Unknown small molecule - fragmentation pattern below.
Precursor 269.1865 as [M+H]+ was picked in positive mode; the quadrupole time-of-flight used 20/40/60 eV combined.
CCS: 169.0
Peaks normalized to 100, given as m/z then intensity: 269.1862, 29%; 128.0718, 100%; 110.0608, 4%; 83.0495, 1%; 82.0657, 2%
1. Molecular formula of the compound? C14H24N2O3
2. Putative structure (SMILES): CN(C(=O)CN1CCC(C(=O)O)C1)C1CCCCC1
